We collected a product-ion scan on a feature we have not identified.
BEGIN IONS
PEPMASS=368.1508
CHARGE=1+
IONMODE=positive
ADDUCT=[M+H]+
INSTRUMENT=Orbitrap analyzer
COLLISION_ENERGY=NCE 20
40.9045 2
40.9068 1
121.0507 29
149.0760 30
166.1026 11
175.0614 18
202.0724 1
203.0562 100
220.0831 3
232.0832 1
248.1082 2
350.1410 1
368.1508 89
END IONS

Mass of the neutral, [M+H]+ basis: 368.1508 - 1.0073 = 367.1435 Da
How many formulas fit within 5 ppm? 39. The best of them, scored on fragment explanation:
C14H21N7O3S +2.4 ppm, 77%
C19H18FN5O2 -2.5 ppm, 98%
C11H20ClF2N9O -3.3 ppm, 89%
In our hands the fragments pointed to C19H18FN5O2: -2.5 ppm, RDBE 13.
Fragment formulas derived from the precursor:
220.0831 C9H10N5O2+, loss of C10H9F
203.0562 C9H7N4O2+, loss of C10H12FN
175.0614 C8H7N4O+, loss of C11H12FNO
166.1026 C10H13FN+, loss of C9H6N4O2
149.0760 C10H10F+, loss of C9H9N5O2
121.0507 C5H5N4+, loss of C14H14FNO2
Explained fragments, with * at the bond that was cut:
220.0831 *N(*)C(=O)CCc1nc(-c2ncccn2)no1
203.0562 *C(=O)CCc1nc(-c2ncccn2)no1
175.0614 *CCc1nc(-c2ncccn2)no1
166.1026 *N1CCCC1c1cccc(F)c1
With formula C19H18FN5O2, the structure that explains the spectrum is O=C(CCc1nc(-c2ncccn2)no1)N1CCCC1c1cccc(F)c1.
